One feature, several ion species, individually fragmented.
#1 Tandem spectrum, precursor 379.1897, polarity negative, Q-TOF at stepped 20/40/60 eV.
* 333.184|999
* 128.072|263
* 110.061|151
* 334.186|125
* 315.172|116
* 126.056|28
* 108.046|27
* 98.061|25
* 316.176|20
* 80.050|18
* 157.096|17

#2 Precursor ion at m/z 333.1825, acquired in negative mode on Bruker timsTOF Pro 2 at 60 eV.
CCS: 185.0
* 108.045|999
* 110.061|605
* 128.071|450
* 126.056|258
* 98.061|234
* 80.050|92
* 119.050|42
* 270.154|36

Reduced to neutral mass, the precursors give 334.1915 from 379.1897 as [M+HCOO]-; 334.1898 from 333.1825 as [M-H]-.
FORMULA: C18H26N2O4
FRAGMENTS: from the [M-H]- precursor, 128.071 C6H10NO2-, 126.056 C6H8NO2-, 110.061 C6H8NO-, 108.045 C6H6NO-, 98.061 C5H8NO-
SMILES: CCOc1ccc(CCC(=O)NCC2(C(N)=O)CCOCC2)cc1
